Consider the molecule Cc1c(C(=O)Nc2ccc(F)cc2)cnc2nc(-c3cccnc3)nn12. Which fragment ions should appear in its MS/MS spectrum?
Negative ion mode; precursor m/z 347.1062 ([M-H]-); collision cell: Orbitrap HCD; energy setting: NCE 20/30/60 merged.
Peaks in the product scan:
+++ (over 30%): m/z 210.0780 [C11H8N5-]; 347.1057 [C18H12FN6O-]
++ (5 to 30%): m/z 184.0621; 209.0699 [C11H7N5-]
+ (up to 5%): m/z 106.0405; 117.0452; 142.0404; 208.0620 [C11H6N5-]
